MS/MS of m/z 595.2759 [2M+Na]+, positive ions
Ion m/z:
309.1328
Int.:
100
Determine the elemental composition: C15H18N4O2
Q: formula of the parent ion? C30H36N8NaO4+
Main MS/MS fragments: 309.1328 C15H18N4NaO2+
Instrument: Bruker timsTOF Pro 2
Collision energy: 20/40/60 eV combined
CCS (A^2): 247.3
